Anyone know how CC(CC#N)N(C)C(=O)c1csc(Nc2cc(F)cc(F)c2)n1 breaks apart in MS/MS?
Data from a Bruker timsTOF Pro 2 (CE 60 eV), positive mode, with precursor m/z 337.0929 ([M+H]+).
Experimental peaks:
mass/charge	rel. int.	ion
101.0200	8
113.0203	70	C6H3F2+
126.0156	60	C6H2F2N+
140.0315	49
141.0281	13
143.9849	15
144.9923	18
150.9890	6
152.0312	5
153.0387	3
156.9923	4
169.9880	56
170.9956	100
184.0034	34
211.0143	19	C9H5F2N2S+
239.0098	4	C10H5F2N2OS+
CCS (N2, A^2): 175.8
